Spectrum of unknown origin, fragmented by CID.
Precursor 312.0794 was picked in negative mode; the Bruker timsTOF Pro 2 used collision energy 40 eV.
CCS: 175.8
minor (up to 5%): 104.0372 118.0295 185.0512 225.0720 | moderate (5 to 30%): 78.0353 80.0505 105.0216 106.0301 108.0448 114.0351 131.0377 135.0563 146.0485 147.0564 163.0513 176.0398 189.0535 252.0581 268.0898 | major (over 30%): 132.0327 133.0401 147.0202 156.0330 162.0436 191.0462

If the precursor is [M-H]-, then M = 312.0794 + 1.0073 = 313.0867 Da.
Of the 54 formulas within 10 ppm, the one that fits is C16H12FN3O3 (+1.3 ppm, RDBE 12).
My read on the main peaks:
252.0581 C14H7FN3O-, loss of C2H4O2
176.0398 C9H5FN2O-, loss of C7H6NO2
156.0330 C9H4N2O-, loss of C7H7FNO2
133.0401 C7H5N2O-, loss of C9H6FNO2
132.0327 C7H4N2O-, loss of C9H7FNO2
108.0448 C6H6NO-, loss of C10H5FN2O2
105.0216 C6H3NO-, loss of C10H8FN2O2
The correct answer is N-[3-(2-fluorophenyl)-1,2-oxazol-5-yl]-1-methyl-2-oxo-1,2-dihydropyridine-4-carboxamide, C16H12FN3O3, SMILES Cn1ccc(C(=O)Nc2cc(-c3ccccc3F)no2)cc1=O.
